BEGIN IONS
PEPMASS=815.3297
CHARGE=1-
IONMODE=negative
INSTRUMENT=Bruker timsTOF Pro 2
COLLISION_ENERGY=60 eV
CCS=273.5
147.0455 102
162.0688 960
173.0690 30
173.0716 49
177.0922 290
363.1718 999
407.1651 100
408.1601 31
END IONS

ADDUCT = [2M-H]-
FORMULA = C23H24N2O5
GROUPS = carboxylic acid, amide, methoxy, benzene ring, indole
SMILES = COc1cc2c(cc1OC)C(CC(=O)O)N(C(=O)c1cccc3c1ccn3C)CC2
